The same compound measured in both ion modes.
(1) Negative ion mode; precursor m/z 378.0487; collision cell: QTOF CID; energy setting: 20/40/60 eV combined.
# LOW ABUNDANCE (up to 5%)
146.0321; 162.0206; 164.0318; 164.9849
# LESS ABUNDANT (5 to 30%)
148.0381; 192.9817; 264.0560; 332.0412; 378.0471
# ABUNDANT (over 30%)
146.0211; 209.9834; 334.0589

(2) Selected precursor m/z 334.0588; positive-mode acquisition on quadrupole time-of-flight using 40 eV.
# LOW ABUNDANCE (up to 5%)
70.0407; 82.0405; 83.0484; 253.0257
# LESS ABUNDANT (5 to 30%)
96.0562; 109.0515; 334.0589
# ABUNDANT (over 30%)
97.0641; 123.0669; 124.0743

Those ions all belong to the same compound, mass 333.0505 from 378.0487 as [M+HCOO]-, 333.0515 from 334.0588 as [M+H]+.
Empirical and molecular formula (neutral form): C11H10F3N5O2S. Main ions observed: from the [M+H]+ precursor, 253.0257 C8H8F3N2O2S+, 123.0669 C5H7N4+, 82.0405 C3H4N3+, 70.0407 C2H4N3+. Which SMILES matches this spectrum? O=S(=O)(c1ccc(C(F)(F)F)nc1)N1CCn2cnnc2C1.
